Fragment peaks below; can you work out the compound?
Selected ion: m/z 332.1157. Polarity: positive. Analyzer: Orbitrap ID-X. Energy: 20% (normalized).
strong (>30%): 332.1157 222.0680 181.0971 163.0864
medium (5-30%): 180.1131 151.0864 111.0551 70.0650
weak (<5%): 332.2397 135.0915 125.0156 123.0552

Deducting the [M+H]+ adduct from the precursor gives 332.1157 - 1.0073 = 331.1084 Da.
Accurate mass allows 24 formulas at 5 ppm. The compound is C17H18ClN3O2 (-1.0 ppm, 10 rings plus double bonds).
Product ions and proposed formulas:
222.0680 C12H13ClNO+, loss of C5H6N2O
180.1131 C9H14N3O+, loss of C8H5ClO
163.0864 C9H11N2O+, loss of C8H8ClNO
111.0551 C5H7N2O+, loss of C12H12ClNO
70.0650 C4H8N+, loss of C13H11ClN2O2
Parts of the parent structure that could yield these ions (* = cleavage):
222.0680 *CC1CN(C(=O)Cc2ccc(Cl)cc2)C1
180.1131 *N1CC(Cn2nc(C)ccc2=O)C1
163.0864 *CC(C*)Cn1nc(C)ccc1=O
111.0551 *n1nc(C)ccc1=O
Verdict: Cc1ccc(=O)n(CC2CN(C(=O)Cc3ccc(Cl)cc3)C2)n1 (formula C17H18ClN3O2).
